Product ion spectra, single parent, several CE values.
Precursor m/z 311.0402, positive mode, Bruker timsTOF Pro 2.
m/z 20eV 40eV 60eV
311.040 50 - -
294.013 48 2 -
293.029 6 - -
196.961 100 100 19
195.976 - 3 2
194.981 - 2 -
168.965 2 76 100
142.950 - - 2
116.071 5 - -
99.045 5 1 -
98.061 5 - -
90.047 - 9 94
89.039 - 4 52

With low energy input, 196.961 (C8H6BrO+) is the prominent product ion; with high energy input, 168.965 (C7H6Br+) is.
adduct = [M+H]+
formula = C13H15BrN2O2
smiles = c1c(Br)cc(C)cc1C(=O)NC1CCC(=O)NC1
name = 3-bromo-5-methyl-N-(6-oxopiperidin-3-yl)benzamide
